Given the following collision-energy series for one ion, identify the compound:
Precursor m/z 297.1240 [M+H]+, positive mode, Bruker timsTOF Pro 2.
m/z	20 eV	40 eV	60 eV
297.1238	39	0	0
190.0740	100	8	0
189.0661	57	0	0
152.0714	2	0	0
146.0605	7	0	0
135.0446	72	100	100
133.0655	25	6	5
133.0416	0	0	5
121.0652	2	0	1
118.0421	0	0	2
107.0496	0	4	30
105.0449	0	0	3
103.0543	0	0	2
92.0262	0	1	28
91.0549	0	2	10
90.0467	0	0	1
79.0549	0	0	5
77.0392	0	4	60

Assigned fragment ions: 190.0740 C10H10N2O2+, 189.0661 C10H9N2O2+, 107.0496 C7H7O+, 92.0262 C6H4O+, 77.0392 C6H5+. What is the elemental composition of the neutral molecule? C17H16N2O3. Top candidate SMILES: COc1ccc(-c2nnc(COc3cccc(C)c3)o2)cc1.
